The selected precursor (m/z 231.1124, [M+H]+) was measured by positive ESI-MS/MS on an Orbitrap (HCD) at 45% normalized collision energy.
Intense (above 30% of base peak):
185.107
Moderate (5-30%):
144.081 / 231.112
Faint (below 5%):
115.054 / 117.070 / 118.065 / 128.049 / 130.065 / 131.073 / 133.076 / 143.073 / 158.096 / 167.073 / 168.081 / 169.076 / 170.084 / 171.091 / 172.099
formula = C13H14N2O2
smiles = Cc1nn(-c2ccccc2)c(C)c1CC(=O)O
